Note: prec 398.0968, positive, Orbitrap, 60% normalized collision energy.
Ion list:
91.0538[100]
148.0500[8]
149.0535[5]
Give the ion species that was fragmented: [M+H]+. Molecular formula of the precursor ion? C20H17FN3O3S+. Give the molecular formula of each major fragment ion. 91.0538 C7H7+. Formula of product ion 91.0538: C7H7+. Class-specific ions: 91.0538 = benzyl/tropylium. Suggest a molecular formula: C20H16FN3O3S. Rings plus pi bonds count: 14. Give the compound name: 2-BENZYL-4-(3-FLUORO-4-METHYLPHENYL)-2H-PYRIDO[2,3-E][1,2,4]THIADIAZIN-3(4H)-ONE 1,1-DIOXIDE. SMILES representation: Cc1ccc(N2C(=O)N(Cc3ccccc3)S(=O)(=O)c3cccnc32)cc1F.
